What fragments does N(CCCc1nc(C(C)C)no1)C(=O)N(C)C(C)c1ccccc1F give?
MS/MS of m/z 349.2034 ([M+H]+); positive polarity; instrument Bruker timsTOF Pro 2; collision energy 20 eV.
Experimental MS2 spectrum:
{"MZ": [123.0612, 154.1034, 170.1297, 196.1087, 227.1507, 349.2040],
 "rel": [514, 119, 161, 1000, 757, 55],
 "annotation": ["C8H8F+", "C9H13FN+", "C8H16N3O+", "C9H14N3O2+", "C10H19N4O2+", "C18H26FN4O2+"]}
